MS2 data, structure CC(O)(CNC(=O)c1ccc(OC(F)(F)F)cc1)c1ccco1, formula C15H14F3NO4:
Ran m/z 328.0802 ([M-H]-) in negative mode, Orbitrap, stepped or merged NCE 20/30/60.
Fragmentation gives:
{"productMz": [328.0796, 260.0535, 218.0431, 98.0243, 84.9901, 70.0292, 67.0184, 41.9980],
 "intensity": [28, 100, 2, 14, 45, 16, 4, 4],
 "assignment": ["C15H13F3NO4-", "C11H9F3NO3-", "C9H7F3NO2-", "C4H4NO2-", "CF3O-", "C3H4NO-", "C4H3O-", "CNO-"]}
